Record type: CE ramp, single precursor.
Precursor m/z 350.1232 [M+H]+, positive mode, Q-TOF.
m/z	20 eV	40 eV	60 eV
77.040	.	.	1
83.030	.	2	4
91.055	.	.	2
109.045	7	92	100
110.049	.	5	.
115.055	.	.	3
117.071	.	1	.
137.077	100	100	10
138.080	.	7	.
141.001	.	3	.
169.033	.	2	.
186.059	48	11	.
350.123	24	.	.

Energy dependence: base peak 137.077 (C9H10F+) at low CE -> 109.045 (C7H6F+) at high CE.
{"formula": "C18H20FNO3S", "name": "N-[2-(benzenesulfonyl)ethyl]-2-(2-fluorophenyl)-2-methylpropanamide", "smiles": "CC(C)(C(=O)NCCS(=O)(=O)c1ccccc1)c1ccccc1F"}
